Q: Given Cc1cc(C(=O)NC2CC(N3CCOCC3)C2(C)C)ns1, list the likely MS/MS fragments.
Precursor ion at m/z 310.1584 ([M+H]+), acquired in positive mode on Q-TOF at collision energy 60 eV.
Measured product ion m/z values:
30-100%: 98.006 [C4H4NS+], 126.001 [C5H4NOS+]. 5-30%: 69.975, 70.996, 77.039 [C6H5+], 79.055 [C6H7+], 81.070 [C6H9+]. 0-5%: 82.066 [C5H8N+], 94.066 [C6H8N+], 124.076 [C7H10NO+].
